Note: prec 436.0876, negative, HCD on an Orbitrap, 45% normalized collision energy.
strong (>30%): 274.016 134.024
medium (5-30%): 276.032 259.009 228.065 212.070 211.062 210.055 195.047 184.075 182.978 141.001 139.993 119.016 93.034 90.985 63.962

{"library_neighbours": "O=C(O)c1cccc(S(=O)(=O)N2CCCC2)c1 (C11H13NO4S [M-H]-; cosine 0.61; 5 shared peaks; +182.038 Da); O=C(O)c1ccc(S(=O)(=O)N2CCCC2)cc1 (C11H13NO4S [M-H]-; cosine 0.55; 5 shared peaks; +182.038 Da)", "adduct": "[M-H]-", "neutral_mass": "437.0967", "candidate_formulas": "C18H20ClF4N3OS (-0.7 ppm), C16H25ClN3O5PS (+1.8 ppm), C20H23NO6S2 (-4.1 ppm), C21H14ClF2N7 (-4.2 ppm); 132 CHNOPSFCl formulas within 5 ppm", "formula": "C20H23NO6S2", "precursor_ion": "C20H22NO6S2-", "fragments": "274.016 C13H8NO4S-, 182.978 C4H7O4S2-, 134.024 C7H4NO2-", "groups": "amide; sulfone; benzene ring", "smiles": "CC(C)Oc1ccccc1NC(=O)c1ccc(S(=O)(=O)C2CCS(=O)(=O)C2)cc1"}
